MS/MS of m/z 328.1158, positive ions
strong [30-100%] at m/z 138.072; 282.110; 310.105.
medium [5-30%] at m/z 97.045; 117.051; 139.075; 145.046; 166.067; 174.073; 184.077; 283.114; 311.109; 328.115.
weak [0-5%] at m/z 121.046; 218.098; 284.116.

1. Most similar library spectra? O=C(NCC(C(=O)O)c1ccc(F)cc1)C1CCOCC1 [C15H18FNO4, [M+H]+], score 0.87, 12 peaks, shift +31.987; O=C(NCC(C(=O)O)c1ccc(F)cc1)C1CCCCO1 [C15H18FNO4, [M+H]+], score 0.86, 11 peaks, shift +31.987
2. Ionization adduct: [M+H]+
3. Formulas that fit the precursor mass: C8H18ClF4N5O2 (0.0 ppm), C16H16F3NO3 (+0.9 ppm), C9H16F3N7OS (-1.2 ppm), C19H15F2NO2 (+4.4 ppm), C10H19ClFN5O4 (-7.4 ppm); 54 CHNOPSFCl formulas within 10 ppm
4. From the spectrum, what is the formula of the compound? C16H16F3NO3
5. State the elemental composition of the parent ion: C16H17F3NO3+
6. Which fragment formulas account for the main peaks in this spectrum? 310.105 C16H15F3NO2+, 282.110 C15H15F3NO+, 145.046 C7H7F2O+, 138.072 C8H9FN+, 97.045 C6H6F+
7. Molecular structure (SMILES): O=C(NCC(C(=O)O)c1ccc(F)cc1)C1CC2(C1)CC2(F)F
8. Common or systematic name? 3-({1,1-difluorospiro[2.3]hexan-5-yl}formamido)-2-(4-fluorophenyl)propanoic acid
9. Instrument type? Bruker timsTOF Pro 2
10. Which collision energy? 20 eV
11. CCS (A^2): 167.1
